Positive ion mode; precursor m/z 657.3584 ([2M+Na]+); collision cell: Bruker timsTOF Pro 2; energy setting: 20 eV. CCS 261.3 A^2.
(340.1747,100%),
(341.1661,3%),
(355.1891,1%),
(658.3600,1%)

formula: C16H23N5O2
